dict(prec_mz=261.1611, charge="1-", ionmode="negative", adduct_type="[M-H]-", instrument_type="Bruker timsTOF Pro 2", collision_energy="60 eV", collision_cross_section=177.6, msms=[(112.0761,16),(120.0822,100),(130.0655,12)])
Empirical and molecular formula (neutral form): C15H22N2O2
Formula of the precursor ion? C15H21N2O2-
Which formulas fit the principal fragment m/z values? 130.0655 C9H8N-, 120.0822 C8H10N-, 112.0761 C6H10NO-
DBE: 6
Annotated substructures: amide, benzene ring
What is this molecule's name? N'-(2,6-dimethylphenyl)-N-propylbutanediamide
Best-matching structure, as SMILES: CCCNC(=O)CCC(=O)Nc1c(C)cccc1C
